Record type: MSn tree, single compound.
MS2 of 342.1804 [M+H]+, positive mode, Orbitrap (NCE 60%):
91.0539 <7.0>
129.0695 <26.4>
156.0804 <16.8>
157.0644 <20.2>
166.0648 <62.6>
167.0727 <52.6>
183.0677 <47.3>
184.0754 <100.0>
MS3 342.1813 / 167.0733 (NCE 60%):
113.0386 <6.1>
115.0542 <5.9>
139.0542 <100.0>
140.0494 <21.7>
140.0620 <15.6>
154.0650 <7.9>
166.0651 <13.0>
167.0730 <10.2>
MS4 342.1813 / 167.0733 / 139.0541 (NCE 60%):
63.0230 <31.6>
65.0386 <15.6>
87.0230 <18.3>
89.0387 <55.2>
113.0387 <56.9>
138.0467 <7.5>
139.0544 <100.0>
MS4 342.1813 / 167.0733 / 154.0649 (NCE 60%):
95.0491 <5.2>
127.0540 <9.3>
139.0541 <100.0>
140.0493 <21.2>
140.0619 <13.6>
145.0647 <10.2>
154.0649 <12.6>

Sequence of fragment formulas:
C19H24N3O3+, minus C7H15N2O3 gives C12H9N+, minus CH2N gives C11H7+
C19H24N3O3+, minus C7H15N2O3 gives C12H9N+, minus CH gives C11H8N+
{"formula": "C19H23N3O3", "smiles": "COCC(=O)N1CCN(C(=O)c2c[nH]cc2Cc2ccccc2)CC1"}
